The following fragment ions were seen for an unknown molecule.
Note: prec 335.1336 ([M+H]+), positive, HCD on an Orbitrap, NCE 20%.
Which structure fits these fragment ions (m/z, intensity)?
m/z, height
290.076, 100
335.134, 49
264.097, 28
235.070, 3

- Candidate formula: C16H19FN4OS
- functional_groups: urea; benzene ring; piperidine; aryl fluoride
- Candidate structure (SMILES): CCNC(=O)N1CCCC(c2nnc(-c3ccccc3F)s2)C1
